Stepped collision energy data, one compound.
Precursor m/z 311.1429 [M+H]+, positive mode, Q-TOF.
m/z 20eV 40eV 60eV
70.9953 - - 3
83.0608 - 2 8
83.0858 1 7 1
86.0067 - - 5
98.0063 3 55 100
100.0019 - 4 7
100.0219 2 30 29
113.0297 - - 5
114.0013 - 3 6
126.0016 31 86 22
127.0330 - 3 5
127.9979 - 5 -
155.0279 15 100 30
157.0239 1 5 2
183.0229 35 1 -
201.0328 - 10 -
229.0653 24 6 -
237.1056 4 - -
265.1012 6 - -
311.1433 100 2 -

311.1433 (C15H23N2O3S+) rules the low-energy spectrum, and 98.0063 (C4H4NS+) rules the high-energy one.
{"fragments": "229.0653 C9H13N2O3S+; 155.0279 C6H7N2OS+; 126.0016 C5H4NOS+; 100.0219 C4H6NS+; 98.0063 C4H4NS+", "formula": "C15H22N2O3S", "smiles": "CCOC(=O)CN(C(=O)c1cnc(C)s1)C1CCCCC1", "name": "ethyl 2-[N-cyclohexyl-1-(2-methyl-1,3-thiazol-5-yl)formamido]acetate"}
